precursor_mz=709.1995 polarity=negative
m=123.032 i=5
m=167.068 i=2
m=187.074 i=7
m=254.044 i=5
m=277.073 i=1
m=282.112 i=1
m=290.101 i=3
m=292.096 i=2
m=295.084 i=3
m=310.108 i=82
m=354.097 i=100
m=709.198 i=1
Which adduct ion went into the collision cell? [2M-H]-. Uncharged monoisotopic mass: 355.1031. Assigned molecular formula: C17H16F3NO4. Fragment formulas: 187.074 C10H10F3-. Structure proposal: N(CC(C)(C)c1ccc(C(F)(F)F)cc1)C(=O)c1cc(C(=O)O)co1. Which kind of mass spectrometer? Bruker timsTOF Pro 2. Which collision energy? stepped 20/40/60 eV. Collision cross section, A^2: 272.4.
